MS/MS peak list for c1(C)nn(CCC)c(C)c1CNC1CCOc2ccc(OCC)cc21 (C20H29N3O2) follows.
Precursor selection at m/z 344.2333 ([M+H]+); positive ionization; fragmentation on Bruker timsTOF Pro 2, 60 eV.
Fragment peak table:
**big peaks [> 30 %]** 109.077 [C6H9N2+] / 94.066 [C6H8N+] / 108.069 [C6H8N2+]
**mid-size peaks [5–30 %]** 151.124 [C9H15N2+] / 82.066 / 121.065 [C8H9O+] / 97.077 [C5H9N2+] / 68.050 [C4H6N+] / 95.074 / 103.054 [C8H7+] / 80.050 [C5H6N+] / 77.038 [C6H5+]
Collision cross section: 177.2
